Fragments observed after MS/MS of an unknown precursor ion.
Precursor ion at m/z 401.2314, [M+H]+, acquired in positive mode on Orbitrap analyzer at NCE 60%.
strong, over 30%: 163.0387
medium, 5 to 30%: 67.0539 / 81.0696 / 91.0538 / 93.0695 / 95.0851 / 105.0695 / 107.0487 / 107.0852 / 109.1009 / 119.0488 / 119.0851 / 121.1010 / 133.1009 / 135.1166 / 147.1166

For [M+H]+ the neutral molecule weighs 401.2314 - 1.0073 = 400.2241.
Considering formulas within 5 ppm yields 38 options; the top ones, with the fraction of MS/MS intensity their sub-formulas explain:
C18H33N4O4P +0.5 ppm, 100%
C22H34F2O2S -1.6 ppm, 100%
C24H32O5 -2.1 ppm, 100%
C22H31F3O3 +4.0 ppm, 100%
C20H28N6O3 +4.6 ppm, 100%
Rather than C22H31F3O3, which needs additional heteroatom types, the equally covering C24H32O5 is selected (-2.1 ppm, RDBE 9).
Fragment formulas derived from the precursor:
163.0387 C9H7O3+, loss of C15H26O2
147.1166 C11H15+, loss of C13H18O5
133.1009 C10H13+, loss of C14H20O5
119.0851 C9H11+, loss of C15H22O5
109.1009 C8H13+, loss of C16H20O5
107.0852 C8H11+, loss of C16H22O5
95.0851 C7H11+, loss of C17H22O5
Natural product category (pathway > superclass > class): Shikimates and Phenylpropanoids; Coumarins; Simple coumarins
Organism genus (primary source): Ferula
Result: 7-[(2,6-dihydroxy-2,5,5,8a-tetramethyl-3,4,4a,6,7,8-hexahydro-1H-naphthalen-1-yl)methoxy]chromen-2-one | C24H32O5 | C(Oc1ccc2ccc(=O)oc2c1)C1C(C)(O)CCC2C(C)(C)C(O)CCC12C
